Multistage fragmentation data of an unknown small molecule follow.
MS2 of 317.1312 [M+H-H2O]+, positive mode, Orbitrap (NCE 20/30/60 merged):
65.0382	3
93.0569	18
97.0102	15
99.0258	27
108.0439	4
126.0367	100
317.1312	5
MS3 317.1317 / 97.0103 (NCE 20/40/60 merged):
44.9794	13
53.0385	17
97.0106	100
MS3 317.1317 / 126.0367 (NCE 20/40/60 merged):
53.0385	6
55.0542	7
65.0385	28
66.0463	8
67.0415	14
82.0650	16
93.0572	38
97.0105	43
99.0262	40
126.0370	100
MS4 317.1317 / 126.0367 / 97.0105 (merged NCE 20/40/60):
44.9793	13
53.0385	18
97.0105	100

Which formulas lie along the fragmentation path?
C17H21N2O2S+, minus C12H16N2O2 gives C5H5S+
C17H21N2O2S+, minus C11H13NO2 gives C6H8NS+, minus CH3N gives C5H5S+
{"formula": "C17H22N2O3S", "smiles": "C(NC(=O)Nc1ccc(OCCCC)cc1)C(O)c1cccs1"}
